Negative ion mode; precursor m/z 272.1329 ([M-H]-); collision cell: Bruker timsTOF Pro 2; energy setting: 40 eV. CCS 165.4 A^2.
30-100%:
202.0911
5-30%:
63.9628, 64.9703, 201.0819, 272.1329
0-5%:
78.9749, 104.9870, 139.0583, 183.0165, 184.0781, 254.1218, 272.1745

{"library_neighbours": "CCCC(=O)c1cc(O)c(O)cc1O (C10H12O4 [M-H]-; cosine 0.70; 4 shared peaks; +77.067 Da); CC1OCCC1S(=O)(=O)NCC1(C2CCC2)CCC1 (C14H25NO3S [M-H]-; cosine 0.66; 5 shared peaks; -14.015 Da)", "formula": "C13H23NO3S", "precursor_ion": "C13H22NO3S-", "smiles": "O=S(=O)(NC1CCC2CCCC2C1)C1CCOC1"}
